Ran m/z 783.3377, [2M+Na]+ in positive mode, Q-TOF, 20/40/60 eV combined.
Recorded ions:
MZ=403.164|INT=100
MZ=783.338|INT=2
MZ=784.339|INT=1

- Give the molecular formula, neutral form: C22H24N2O4
- Major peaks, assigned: 403.164 C22H24N2NaO4+
